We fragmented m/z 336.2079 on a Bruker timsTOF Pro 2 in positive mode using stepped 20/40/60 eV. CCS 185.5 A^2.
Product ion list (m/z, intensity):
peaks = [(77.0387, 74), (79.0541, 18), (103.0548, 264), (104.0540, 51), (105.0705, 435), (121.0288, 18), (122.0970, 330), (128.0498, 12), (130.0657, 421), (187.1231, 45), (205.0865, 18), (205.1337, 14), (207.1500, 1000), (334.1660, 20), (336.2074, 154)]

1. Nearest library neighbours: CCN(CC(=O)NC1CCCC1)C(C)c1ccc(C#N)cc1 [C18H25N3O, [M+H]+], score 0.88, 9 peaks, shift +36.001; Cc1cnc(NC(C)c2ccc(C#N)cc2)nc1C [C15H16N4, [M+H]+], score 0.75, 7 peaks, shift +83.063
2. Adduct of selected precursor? [M+H]+
3. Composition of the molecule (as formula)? C21H25N3O
4. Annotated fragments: 207.1500 C12H19N2O+; 130.0657 C9H8N+; 122.0970 C8H12N+; 105.0705 C8H9+; 103.0548 C8H7+
5. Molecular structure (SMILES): CCN(CC(=O)NCCc1ccccc1)C(C)c1ccc(C#N)cc1
